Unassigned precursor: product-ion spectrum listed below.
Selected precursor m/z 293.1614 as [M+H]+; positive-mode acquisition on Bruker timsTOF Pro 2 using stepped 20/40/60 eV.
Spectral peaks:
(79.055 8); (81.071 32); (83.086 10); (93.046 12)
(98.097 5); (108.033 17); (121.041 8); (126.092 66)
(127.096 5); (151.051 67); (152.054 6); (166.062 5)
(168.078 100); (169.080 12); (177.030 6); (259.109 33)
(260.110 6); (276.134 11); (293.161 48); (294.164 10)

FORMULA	C14H20N4O3
SMILES	COc1ncc(NC(=O)C2CCCC(N)C2)cc1C(N)=O
